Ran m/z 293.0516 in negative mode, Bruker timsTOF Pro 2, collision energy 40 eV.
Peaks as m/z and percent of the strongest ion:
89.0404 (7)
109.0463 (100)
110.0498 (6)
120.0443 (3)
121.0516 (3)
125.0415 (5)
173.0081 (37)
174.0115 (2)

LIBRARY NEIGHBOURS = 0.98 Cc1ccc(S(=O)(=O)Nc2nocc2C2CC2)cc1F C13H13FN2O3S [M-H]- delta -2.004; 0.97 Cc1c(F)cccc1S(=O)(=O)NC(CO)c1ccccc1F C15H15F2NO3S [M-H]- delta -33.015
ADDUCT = [M-H]-
FORMULA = C12H11FN4O2S
FRAGMENTS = 173.0081 C7H6FO2S-, 109.0463 C7H6F-
RDBE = 9
NAME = N-(4-cyano-3-methyl-1H-pyrazol-5-yl)-3-fluoro-4-methylbenzene-1-sulfonamide
SMILES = N#Cc1c(C)n[nH]c1NS(=O)(=O)c1ccc(C)c(F)c1
